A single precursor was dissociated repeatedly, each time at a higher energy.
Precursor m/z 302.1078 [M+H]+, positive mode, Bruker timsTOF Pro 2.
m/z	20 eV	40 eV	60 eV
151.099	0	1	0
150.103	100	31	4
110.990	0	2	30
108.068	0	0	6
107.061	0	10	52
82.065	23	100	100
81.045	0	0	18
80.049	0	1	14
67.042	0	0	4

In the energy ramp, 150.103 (C8H12N3+) starts as the base peak and 82.065 (C5H8N+) ends as it.
1. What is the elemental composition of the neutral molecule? C14H15N5OS
2. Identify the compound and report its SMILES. N1(C(C)c2nnc(-c3cccs3)o2)CC(n2cccn2)C1
